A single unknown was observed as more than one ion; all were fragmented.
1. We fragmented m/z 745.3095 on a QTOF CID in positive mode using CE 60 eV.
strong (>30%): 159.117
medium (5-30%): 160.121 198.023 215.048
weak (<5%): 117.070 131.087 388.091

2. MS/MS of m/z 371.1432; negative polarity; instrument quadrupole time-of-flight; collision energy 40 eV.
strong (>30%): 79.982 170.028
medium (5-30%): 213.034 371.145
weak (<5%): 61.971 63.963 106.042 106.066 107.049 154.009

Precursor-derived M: 372.1511 from 745.3095 as [2M+H]+; 372.1505 from 371.1432 as [M-H]-.
formula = C20H24N2O3S
fragments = from the [2M+H]+ precursor, 215.048 C8H11N2O3S+, 198.023 C8H8NO3S+, 159.117 C12H15+, 117.070 C9H9+
smiles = Cc1ccc(S(N)(=O)=O)cc1C(=O)NC(C)c1ccc2c(c1)CCCC2
